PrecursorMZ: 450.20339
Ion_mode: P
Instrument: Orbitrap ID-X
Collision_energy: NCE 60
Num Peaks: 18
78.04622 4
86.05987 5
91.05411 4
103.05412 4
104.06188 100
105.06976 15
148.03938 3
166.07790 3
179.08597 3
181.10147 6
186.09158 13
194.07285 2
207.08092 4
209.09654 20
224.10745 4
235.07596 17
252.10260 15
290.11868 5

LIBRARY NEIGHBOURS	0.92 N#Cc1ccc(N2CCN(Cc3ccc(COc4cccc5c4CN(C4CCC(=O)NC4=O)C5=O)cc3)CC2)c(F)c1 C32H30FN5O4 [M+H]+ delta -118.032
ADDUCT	[M+H]+
FORMULA	C25H27N3O5
FRAGMENTS	252.10260 C16H14NO2+, 235.07596 C16H11O2+, 209.09654 C15H13O+, 105.06976 C8H9+, 104.06188 C8H8+
DIAGNOSTIC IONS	91.05411 = benzyl/tropylium
RDBE	14
CLASS	Organoheterocyclic compounds / Isoindoles and derivatives
SMILES	O=C1CCC(N2Cc3c(OCc4ccc(CN5CCOCC5)cc4)cccc3C2=O)C(=O)N1
NAME	Iberdomide
